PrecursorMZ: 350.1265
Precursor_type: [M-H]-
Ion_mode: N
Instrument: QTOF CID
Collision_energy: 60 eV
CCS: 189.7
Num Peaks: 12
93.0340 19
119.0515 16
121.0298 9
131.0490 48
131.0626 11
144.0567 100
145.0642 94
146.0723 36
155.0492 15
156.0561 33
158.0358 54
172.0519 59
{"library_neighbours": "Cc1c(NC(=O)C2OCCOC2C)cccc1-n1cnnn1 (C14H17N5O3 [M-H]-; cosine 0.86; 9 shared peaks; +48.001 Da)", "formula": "C18H17N5O3", "fragments": "144.0567 C8H6N3-, 119.0515 C8H7O-, 93.0340 C6H5O-", "rdbe": "13", "smiles": "c12ccc(C(=O)Nc3cccc(-n4cnnn4)c3C)cc1OCCCO2"}
